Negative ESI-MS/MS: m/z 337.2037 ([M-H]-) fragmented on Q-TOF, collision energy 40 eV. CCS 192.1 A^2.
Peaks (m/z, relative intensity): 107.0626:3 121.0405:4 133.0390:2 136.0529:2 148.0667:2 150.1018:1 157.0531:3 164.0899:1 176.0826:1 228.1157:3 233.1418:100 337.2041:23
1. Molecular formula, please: C20H26N4O
2. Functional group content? amide, secondary amine, benzene ring, piperidine, pyrazole
3. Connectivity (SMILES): CN(C(=O)c1c[nH]nc1C1CCCNC1)C1CC(c2ccccc2)C1
4. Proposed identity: N-methyl-N-(3-phenylcyclobutyl)-3-(piperidin-3-yl)-1H-pyrazole-4-carboxamide
